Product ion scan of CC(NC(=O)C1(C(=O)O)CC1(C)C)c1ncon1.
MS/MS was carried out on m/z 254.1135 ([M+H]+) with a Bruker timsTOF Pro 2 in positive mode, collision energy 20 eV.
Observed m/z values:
above 30% of base peak	208.109 [C10H14N3O2+], 254.114 [C11H16N3O4+]
5-30%	95.050 [C6H7O+], 97.065 [C6H9O+], 113.060 [C6H9O2+], 114.067 [C4H8N3O+], 123.045 [C7H7O2+], 138.092 [C8H12NO+], 166.087 [C9H12NO2+], 180.114 [C9H14N3O+], 184.098 [C9H14NO3+], 236.104 [C11H14N3O3+]
below 5%	67.055 [C5H7+], 97.041 [C4H5N2O+], 163.087
CCS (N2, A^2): 154.7
